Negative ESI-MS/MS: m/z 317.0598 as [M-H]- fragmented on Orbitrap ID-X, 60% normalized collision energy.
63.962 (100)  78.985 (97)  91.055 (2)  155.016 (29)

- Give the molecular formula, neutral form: C15H14N2O4S
- Sum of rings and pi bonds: 10
- Which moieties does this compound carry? amide, sulfone, nitrile, benzene ring, furan
- Top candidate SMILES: Cc1oc(NC(=O)CS(=O)(=O)c2ccccc2)c(C#N)c1C
